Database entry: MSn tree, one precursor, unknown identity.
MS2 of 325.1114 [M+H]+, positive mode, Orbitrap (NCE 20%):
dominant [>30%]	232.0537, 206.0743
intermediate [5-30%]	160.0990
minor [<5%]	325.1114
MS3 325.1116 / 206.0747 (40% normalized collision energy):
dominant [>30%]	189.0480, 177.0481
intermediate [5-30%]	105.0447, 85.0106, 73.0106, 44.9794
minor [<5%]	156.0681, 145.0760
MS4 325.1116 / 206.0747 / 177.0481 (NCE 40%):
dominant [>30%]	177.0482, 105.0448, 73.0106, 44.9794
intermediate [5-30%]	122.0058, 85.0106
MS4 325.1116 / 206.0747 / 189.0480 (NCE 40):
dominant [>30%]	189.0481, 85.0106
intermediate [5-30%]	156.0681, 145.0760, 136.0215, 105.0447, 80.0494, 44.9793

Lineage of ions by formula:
C17H17N4OS+, minus C7H5NO gives C10H12N3S+, minus CH3N gives C9H9N2S+
C17H17N4OS+, minus C7H5NO gives C10H12N3S+, minus H3N gives C10H9N2S+
formula	C17H16N4OS
smiles	O=C(NCCc1csc(-c2ccccn2)n1)Nc1ccccc1
